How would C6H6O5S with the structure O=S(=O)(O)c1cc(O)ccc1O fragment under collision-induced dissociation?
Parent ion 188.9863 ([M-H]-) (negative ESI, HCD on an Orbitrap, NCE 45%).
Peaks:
<peaks>
mz[69.0340] = 3
mz[79.9567] = 100 = O3S-
mz[80.9646] = 33 = HO3S-
mz[108.0212] = 6 = C6H4O2-
mz[109.0290] = 19 = C6H5O2-
mz[125.0239] = 3
mz[188.9858] = 23 = C6H5O5S-
</peaks>
